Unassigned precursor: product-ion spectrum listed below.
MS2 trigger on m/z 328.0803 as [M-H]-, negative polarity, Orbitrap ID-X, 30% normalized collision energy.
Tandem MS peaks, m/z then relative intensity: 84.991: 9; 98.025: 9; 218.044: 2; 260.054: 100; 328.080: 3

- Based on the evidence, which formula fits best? C15H14F3NO4
- Structure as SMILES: CC(O)(CNC(=O)c1ccc(OC(F)(F)F)cc1)c1ccco1
